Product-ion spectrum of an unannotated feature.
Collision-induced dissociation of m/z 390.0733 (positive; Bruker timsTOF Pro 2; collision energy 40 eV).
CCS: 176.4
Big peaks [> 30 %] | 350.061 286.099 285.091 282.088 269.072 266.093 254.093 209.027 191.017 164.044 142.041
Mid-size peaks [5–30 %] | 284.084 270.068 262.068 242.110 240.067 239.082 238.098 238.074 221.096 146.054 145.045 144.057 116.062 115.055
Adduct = [M+H]+
Formula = C15H14F3N3O4S
Smiles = Cn1cc(NS(=O)(=O)c2cc(C(=O)O)cc3c2CCC3)c(C(F)(F)F)n1
